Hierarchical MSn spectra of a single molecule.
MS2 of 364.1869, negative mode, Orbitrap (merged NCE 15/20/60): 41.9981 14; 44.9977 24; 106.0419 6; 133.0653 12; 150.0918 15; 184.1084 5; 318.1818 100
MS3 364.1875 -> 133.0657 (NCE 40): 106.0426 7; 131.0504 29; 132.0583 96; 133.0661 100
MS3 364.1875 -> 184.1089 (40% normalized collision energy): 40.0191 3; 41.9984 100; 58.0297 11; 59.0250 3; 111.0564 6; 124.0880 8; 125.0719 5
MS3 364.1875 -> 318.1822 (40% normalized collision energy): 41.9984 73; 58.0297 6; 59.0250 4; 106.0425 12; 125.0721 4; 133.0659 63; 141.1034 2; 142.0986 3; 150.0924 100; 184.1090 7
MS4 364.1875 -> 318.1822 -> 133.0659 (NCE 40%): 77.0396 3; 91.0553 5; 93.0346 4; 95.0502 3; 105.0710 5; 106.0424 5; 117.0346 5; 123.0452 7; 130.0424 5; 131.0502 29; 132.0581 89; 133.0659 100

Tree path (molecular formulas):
C18H26N3O5- -(C9H17N3O4)-> C9H9O-
C18H26N3O5- -(C10H12O3)-> C8H14N3O2-
C18H26N3O5- -(CH2O2)-> C17H24N3O3- -(C8H15N3O2)-> C9H9O-
Adduct: [M+HCOO]-
Formula: C17H25N3O3
Smiles: c1(CC(C)NC(=O)NC2CCN(C(C)=O)CC2)ccc(O)cc1
